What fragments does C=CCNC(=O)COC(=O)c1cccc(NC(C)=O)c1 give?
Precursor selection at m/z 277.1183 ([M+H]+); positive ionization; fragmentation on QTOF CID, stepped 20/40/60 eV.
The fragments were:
79.0548, 9 [C6H7+]; 92.0497, 6 [C6H6N+]; 93.0314, 6; 93.0333, 4 [C6H5O+]; 93.0552, 12; 134.0616, 21 [C8H8NO+]; 162.0556, 100 [C9H8NO2+]
